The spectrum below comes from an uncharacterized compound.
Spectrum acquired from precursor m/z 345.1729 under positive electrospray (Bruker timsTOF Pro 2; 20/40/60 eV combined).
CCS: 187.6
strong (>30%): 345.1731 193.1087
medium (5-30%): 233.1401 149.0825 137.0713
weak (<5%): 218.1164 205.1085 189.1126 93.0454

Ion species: [M+H]+. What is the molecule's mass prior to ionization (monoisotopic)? 344.1649. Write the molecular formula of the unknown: C18H21FN4O2. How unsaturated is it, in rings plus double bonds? 10. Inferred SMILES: Fc1cccc(OC2CCN(c3cc(N4CCOCC4)ncn3)C2)c1.
